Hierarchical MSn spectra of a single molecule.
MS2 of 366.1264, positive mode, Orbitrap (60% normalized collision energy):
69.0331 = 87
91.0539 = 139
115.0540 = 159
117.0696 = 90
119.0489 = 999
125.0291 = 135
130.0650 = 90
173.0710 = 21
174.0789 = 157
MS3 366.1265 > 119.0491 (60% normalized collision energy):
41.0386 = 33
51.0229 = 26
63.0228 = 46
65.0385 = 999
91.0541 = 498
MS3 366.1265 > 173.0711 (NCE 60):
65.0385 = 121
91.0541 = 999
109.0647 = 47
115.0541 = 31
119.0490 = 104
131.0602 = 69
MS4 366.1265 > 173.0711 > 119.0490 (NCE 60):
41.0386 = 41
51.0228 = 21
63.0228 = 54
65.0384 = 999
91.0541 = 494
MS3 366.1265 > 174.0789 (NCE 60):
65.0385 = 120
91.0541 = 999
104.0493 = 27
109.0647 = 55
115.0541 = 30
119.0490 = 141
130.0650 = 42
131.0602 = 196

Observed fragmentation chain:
C20H20N3O2S+ -(C10H11NOS)-> C10H9N2O+ -(C2H2N2)-> C8H7O+
C20H20N3O2S+ -(C10H10NOS)-> C10H10N2O+
ADDUCT: [M+H]+
FORMULA: C20H19N3O2S
SMILES: Cc1ccccc1-c1nnc(CSc2ccc(NC(=O)C3CC3)cc2)o1
NAME: N-[4-({[5-(2-METHYLPHENYL)-1,3,4-OXADIAZOL-2-YL]METHYL}SULFANYL)PHENYL]CYCLOPROPANECARBOXAMIDE
